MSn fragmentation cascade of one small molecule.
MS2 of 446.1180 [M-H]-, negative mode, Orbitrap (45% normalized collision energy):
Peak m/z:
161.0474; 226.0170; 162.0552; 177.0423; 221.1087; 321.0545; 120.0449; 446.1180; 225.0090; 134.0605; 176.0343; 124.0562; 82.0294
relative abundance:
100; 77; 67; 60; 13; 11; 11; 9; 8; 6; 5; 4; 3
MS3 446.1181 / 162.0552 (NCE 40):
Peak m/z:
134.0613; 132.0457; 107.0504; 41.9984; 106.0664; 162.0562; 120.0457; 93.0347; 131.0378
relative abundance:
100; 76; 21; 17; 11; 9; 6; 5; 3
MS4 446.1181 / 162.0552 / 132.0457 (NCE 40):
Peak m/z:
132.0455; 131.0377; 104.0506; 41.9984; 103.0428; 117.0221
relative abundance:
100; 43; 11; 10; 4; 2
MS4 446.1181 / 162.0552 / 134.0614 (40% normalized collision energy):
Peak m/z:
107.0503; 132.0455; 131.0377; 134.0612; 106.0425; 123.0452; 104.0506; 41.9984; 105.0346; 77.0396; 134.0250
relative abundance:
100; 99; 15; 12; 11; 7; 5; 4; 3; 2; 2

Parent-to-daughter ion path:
C21H21FN3O5S-, minus C12H13FN2O3S gives C9H8NO2-, minus CH2O gives C8H6NO-
C21H21FN3O5S-, minus C12H13FN2O3S gives C9H8NO2-, minus CO gives C8H8NO-
What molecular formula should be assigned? C21H22FN3O5S. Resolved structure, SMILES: Cc1ccc(NC(=O)C2CCCN2S(=O)(=O)c2cc3c(cc2C)NC(=O)CO3)cc1F.
